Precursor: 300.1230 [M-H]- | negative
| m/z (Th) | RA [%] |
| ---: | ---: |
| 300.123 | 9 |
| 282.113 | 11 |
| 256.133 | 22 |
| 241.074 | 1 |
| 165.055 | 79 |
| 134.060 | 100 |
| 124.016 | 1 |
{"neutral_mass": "301.1314", "formula": "C17H19NO4", "smiles": "CC(=O)c1cccc(NC(=O)C2C3CCC(C3)C2C(=O)O)c1", "instrument": "Orbitrap ID-X", "collision_energy": "NCE 30%"}
